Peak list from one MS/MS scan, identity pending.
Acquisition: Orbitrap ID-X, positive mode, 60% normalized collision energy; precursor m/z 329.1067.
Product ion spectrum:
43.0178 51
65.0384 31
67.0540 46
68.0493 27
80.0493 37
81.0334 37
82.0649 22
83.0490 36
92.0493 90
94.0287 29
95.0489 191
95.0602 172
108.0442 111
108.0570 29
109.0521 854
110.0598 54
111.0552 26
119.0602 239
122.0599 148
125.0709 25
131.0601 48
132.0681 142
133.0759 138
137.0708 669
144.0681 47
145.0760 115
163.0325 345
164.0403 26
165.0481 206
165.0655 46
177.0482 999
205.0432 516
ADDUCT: [M+H]+
FORMULA: C16H16N4O2S
SMILES: Cc1ccc(C=NNC(=O)CSc2nc3ccccc3n2C)o1
